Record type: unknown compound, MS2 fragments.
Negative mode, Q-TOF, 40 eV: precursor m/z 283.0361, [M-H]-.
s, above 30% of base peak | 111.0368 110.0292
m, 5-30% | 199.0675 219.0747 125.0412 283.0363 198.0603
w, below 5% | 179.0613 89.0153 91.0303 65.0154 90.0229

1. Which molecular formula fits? C12H10F2N2O2S
2. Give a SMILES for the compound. Cc1cc(F)cc(S(=O)(=O)Nc2ccncc2F)c1
